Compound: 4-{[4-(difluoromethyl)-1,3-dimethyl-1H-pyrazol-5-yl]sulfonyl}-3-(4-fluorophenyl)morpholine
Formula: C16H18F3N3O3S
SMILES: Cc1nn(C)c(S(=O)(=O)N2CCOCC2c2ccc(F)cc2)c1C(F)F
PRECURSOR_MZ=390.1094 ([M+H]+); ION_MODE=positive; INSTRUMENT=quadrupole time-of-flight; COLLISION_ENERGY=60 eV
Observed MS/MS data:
```
    (104.0312,406)
    (105.0392,262)
    (122.0840,122)
    (127.0670,345) = C6H8FN2+
    (131.0420,354) = C5H5F2N2+
    (147.0735,288) = C6H9F2N2+
    (148.0871,134)
    (159.0732,999)
```
CCS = 173.7
